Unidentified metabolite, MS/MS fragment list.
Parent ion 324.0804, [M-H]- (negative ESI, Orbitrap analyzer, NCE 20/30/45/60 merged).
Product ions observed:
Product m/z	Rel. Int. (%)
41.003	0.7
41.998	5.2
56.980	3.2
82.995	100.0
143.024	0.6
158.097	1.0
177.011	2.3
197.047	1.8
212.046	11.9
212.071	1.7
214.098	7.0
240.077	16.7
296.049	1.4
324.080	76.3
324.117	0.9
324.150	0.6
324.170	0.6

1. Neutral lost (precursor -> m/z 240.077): C4H4S
2. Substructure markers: 41.998 = cyanate
3. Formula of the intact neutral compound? C17H15N3O2S
4. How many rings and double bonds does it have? 12
5. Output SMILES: CCOc1ccc(-c2cccc(NC(=O)c3cccs3)c2)nn1
